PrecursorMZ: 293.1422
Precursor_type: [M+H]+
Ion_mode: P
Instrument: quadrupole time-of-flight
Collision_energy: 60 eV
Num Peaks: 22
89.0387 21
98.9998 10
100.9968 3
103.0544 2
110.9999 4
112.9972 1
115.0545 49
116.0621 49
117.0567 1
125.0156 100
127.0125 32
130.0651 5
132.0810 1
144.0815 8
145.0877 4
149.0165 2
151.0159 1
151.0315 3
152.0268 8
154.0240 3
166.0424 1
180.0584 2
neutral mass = 292.1342
precursor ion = C16H22ClN2O+
fragments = 125.0156 C7H6Cl+, 116.0621 C9H8+, 115.0545 C9H7+
diagnostic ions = 125.0156 = chlorobenzyl
formula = C16H21ClN2O
rdbe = 7
groups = amide, secondary amine, benzene ring, aryl chloride
smiles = O=C(CNC1(c2cccc(Cl)c2)CC1)NC1CCCC1
